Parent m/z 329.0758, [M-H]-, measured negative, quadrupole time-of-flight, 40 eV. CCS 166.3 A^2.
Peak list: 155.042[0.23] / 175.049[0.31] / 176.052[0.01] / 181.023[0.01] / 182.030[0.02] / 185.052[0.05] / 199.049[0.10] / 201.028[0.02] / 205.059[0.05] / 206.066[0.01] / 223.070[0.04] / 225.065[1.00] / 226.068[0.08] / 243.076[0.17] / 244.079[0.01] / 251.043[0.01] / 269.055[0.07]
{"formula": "C14H13F3N2O4", "smiles": "CC(=O)Nc1ccc(C(F)(F)F)cc1NC(=O)C1CC1C(=O)O"}
